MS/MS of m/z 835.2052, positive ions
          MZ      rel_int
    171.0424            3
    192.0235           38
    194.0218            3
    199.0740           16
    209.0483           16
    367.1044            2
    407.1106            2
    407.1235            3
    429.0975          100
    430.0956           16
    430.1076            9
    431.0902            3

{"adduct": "[2M+Na]+", "formula": "C19H17F3N4OS", "instrument": "Bruker timsTOF Pro 2", "collision_energy": "60 eV", "ccs": "276.0"}
